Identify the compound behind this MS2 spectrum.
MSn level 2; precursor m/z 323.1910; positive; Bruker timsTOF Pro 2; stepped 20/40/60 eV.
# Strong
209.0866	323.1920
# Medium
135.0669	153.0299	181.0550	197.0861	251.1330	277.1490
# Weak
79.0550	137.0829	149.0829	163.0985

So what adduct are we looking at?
[M+H]+
Neutral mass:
322.1827
Formula, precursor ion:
C16H27N4OS+
MS2 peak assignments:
277.1490 C14H21N4S+, 251.1330 C12H19N4S+, 209.0866 C9H13N4S+, 197.0861 C8H13N4S+, 181.0550 C7H9N4S+, 149.0829 C7H9N4+, 137.0829 C6H9N4+, 135.0669 C6H7N4+
What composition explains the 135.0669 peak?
C6H7N4+
Which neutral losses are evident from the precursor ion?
C2H6O (ethanol) to 277.1490
What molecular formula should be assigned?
C16H26N4OS
Equivalents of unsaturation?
6
Substructure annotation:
thioether; pyrimidine
Output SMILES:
CCOC1CC(CCNc2cc(N3CCSCC3)ncn2)C1
